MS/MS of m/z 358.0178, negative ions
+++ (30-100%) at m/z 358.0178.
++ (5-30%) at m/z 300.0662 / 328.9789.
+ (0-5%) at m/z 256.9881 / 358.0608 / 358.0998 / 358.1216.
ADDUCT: [M-H]-
NEUTRAL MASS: 359.0262
FORMULA: C14H15Cl2N3O2S
RDBE: 8
SMILES: CCOc1c(Cl)cc(C(=O)Nc2nnc(C(C)C)s2)cc1Cl
INSTRUMENT: Orbitrap ID-X
COLLISION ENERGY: NCE 20
